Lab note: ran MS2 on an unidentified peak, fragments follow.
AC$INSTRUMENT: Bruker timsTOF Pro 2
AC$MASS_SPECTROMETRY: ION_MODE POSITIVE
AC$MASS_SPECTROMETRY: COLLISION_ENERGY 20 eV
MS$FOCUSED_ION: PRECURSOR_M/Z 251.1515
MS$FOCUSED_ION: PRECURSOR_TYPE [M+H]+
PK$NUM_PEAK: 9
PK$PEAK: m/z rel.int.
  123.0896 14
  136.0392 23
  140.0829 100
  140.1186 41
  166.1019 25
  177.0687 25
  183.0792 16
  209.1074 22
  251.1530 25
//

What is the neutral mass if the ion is [M+H]+? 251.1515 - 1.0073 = 250.1442 Da.
My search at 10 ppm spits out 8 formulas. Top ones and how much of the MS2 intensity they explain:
C9H19FN4O3 +0.4 ppm, 23%
C12H18N4O2 +5.0 ppm, 78%
C12H26OS2 +6.9 ppm, 17%
C7H19ClN8 +8.4 ppm, 27%
C7H16F2N8 -9.5 ppm, 38%
With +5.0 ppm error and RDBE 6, C12H18N4O2 fits the fragments better than the alternatives.
Fragment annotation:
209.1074 C9H13N4O2+, loss of C3H6
140.0829 C6H10N3O+, loss of C6H9NO
Everything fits C(=O)(NCc1noc(C2CC2)n1)NC(C)C1CC1, a C12H18N4O2 molecule.
Caveat: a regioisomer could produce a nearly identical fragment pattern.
